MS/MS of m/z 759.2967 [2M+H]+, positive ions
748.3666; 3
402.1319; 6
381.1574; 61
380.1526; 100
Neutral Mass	379.1445
Formula	C20H18FN5O2
Instrument	Bruker timsTOF Pro 2
Collision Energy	20 eV
Ccs	265.0
